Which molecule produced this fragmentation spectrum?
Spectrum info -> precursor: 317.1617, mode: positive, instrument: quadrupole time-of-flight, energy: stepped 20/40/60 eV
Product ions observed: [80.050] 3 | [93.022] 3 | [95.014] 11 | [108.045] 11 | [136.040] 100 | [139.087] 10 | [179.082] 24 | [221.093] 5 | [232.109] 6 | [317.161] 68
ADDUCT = [M+H]+
FRAGMENTS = 179.082 C9H11N2O2+; 139.087 C7H11N2O+; 136.040 C7H6NO2+; 108.045 C6H6NO+; 95.014 C5H3O2+
FORMULA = C16H20N4O3
RDBE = 9
GROUPS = amide; methoxy; pyridine; morpholine; pyrazole
SMILES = COc1ccc(C(=O)N2CCOCC2c2c(C)n[nH]c2C)cn1
